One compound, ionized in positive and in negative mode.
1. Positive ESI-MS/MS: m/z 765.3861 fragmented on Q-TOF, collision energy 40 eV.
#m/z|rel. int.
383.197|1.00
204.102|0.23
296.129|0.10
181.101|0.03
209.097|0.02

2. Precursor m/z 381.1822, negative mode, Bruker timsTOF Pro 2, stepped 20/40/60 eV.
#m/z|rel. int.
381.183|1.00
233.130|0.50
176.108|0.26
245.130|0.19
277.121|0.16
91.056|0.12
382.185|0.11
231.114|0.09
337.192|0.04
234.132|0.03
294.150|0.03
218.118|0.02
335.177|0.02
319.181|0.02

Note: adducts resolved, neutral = 382.1894 from 765.3861 as [2M+H]+; 382.1895 from 381.1822 as [M-H]-.
Question: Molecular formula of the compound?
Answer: C22H26N2O4
Question: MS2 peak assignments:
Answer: from the [M-H]- precursor, 277.121 C14H17N2O4-, 245.130 C14H17N2O2-, 233.130 C13H17N2O2-, 176.108 C11H14NO-, 91.056 C7H7-
Question: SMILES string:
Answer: O=C(O)CN(CCc1ccccc1)C(=O)c1ccc(CN2CCOCC2)cc1
Question: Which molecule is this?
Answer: 2-(1-{4-[(morpholin-4-yl)methyl]phenyl}-N-(2-phenylethyl)formamido)acetic acid
